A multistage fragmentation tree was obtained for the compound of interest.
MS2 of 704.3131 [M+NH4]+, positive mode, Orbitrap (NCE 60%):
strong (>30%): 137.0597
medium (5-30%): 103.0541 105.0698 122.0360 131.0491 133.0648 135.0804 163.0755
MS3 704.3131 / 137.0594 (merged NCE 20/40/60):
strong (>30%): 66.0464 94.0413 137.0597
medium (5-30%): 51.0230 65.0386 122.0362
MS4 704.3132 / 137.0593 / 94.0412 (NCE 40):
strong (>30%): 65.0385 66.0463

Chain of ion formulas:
C32H50NO16+, minus C24H41NO14 gives C8H9O2+, minus C2H3O gives C6H6O+
1. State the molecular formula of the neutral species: C32H46O16
2. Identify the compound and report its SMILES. COc1cc(CC(COC2OC(CO)C(O)C(O)C2O)C(COC2OC(CO)C(O)C(O)C2O)Cc2ccc(O)c(OC)c2)ccc1O
3. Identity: Secoisolariciresinol diglucoside
